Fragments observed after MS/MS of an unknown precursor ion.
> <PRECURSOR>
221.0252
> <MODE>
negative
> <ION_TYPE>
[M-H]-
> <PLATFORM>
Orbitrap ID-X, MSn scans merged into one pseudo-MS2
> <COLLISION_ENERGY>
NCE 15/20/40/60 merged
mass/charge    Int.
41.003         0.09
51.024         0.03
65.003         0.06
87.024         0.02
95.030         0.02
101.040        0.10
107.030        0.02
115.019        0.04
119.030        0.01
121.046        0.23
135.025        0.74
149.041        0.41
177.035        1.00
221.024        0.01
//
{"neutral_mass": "222.0328", "precursor_ion": "C11H6FO4-", "fragments": "177.035 C10H6FO2-, 149.041 C9H6FO-, 135.025 C8H4FO-, 121.046 C8H6F-", "formula": "C11H7FO4", "groups": "carboxylic acid, benzene ring, aryl fluoride", "smiles": "Cc1c(C(=O)O)c(=O)oc2cc(F)ccc12"}
